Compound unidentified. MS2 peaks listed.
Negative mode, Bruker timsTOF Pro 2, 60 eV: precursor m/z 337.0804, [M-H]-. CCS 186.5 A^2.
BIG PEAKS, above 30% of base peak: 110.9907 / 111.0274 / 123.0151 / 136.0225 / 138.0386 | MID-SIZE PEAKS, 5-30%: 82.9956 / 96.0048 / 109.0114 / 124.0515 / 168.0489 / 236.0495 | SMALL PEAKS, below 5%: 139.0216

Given [M-H]-, one obtains M = 337.0804 + 1.0073 = 338.0877 Da.
Taking C14H18N4O2S2 from the 101 candidates at 10 ppm (+1.7 ppm error, RDBE 8).
MS2 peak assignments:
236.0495 C10H10N3O2S-, loss of C4H7NS
168.0489 C8H10NOS-, loss of C6H7N3OS
138.0386 C7H8NS-, loss of C7H9N3O2S
136.0225 C7H6NS-, loss of C7H11N3O2S
123.0151 C6H5NS-, loss of C8H12N3O2S
111.0274 C6H7S-, loss of C8H10N4O2S
110.9907 C5H3OS-, loss of C9H14N4OS
96.0048 C5H4S-, loss of C9H13N4O2S
82.9956 C4H3S-, loss of C10H14N4O2S
Substructure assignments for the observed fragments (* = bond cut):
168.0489 *N1CCOC(c2ccsc2)C1
111.0274 *CC(*)c1ccsc1
110.9907 *OC(*)c1ccsc1
96.0048 *C(*)c1ccsc1
The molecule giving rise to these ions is s1c(CCC)nnc1NC(=O)N1CCOC(c2ccsc2)C1 (C14H18N4O2S2).
